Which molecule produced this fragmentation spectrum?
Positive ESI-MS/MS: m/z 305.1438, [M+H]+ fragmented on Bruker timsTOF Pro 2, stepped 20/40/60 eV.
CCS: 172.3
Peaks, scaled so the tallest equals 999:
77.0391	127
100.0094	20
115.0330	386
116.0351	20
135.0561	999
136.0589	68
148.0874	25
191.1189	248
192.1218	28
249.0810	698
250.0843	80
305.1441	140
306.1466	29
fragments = 249.0810 C11H13N4OS+, 135.0561 C7H7N2O+, 115.0330 C4H7N2S+
formula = C15H20N4OS
smiles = CN(C(=O)c1cc(C2CC2)n(C(C)(C)C)n1)c1nccs1
